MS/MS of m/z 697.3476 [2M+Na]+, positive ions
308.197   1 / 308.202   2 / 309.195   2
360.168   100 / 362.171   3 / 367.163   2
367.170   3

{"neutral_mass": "337.1790", "formula": "C20H23N3O2", "precursor_ion": "C40H46N6NaO4+", "fragments": "360.168 C20H23N3NaO2+", "instrument": "Bruker timsTOF Pro 2", "collision_energy": "stepped 20/40/60 eV", "ccs": "266.9"}
